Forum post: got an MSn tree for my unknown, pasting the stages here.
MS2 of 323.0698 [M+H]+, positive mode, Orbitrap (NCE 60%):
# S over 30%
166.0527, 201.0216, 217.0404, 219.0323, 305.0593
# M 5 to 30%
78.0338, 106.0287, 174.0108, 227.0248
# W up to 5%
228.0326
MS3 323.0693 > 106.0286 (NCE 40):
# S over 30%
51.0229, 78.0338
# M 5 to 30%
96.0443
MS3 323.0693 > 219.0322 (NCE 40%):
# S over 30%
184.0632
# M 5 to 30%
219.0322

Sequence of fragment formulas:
C17H12ClN4O+ -(C11H8ClN3)-> C6H4NO+
Q: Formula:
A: C17H11ClN4O
Q: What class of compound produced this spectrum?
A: Pyridoindoles
Q: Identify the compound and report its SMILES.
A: O=C(Nc1cc(Cl)cc2c1[nH]c1cnccc12)c1cccnc1
